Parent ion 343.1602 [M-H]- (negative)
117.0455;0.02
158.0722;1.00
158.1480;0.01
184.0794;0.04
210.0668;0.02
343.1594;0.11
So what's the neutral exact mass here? 344.1671
Write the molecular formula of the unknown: C18H24N4OS
Compound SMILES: CC1CCN(C(=O)C(C)SCc2nc(N)c3ccccc3n2)CC1
Instrument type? Bruker timsTOF Pro 2
Energy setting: 20 eV
Collision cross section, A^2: 179.9
